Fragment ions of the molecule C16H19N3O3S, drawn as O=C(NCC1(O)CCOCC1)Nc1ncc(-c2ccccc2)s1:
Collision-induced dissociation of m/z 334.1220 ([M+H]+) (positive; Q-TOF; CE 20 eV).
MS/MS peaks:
strong (>30%): 114.0917 [C6H12NO+] 132.1026 [C6H14NO2+] 177.0487 [C9H9N2S+] 203.0280 [C10H7N2OS+] 316.1123 [C16H18N3O2S+]
medium (5-30%): 97.0648 [C6H9O+] 205.0251 318.1096 334.1222 [C16H20N3O3S+]
weak (<5%): 179.0452 220.0552 [C10H10N3OS+] 286.1015 [C15H16N3OS+]
CCS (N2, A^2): 180.8
